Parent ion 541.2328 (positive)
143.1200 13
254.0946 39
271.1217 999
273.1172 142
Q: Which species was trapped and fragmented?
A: [2M+H]+
Q: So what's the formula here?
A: C13H19ClN2O2
Q: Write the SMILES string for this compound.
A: NCCCNC(=O)CCCOc1ccccc1Cl
Q: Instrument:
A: Bruker timsTOF Pro 2
Q: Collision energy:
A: 20 eV
